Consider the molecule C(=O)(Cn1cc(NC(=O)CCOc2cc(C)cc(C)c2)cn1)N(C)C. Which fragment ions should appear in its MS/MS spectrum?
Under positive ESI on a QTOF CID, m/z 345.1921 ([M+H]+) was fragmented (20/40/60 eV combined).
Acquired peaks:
BIG PEAKS (above 30% of base peak): 169.1095	345.1925. MID-SIZE PEAKS (5-30%): 96.0565	135.0815	177.0922	105.0708	223.1200	167.0936	86.0610	150.0670	123.0811	138.0673. SMALL PEAKS (below 5%): 113.0720	82.0413.
Collision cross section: 194.3
